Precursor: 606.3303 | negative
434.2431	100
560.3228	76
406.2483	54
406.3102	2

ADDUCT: [M+HCOO]-
CANDIDATE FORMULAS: C26H48ClF4N3O3 (+0.1 ppm), C32H43N5O4 (+1.1 ppm), C22H50ClFN7O4P (-2.4 ppm), C31H47NO8 (+3.4 ppm), C25H45F6N5S (+3.8 ppm); 91 CHNOPSFCl formulas within 5 ppm
FORMULA: C32H43N5O4
CLASS: Amino acids, peptides, and analogues
SMILES: CNC(C)C(=O)NC1CN(C(=O)CC(C)C)CCC2CCC(C(=O)NC(c3ccccc3)c3ccccc3)N2C1=O
INSTRUMENT: Orbitrap ID-X
COLLISION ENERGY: NCE 20%
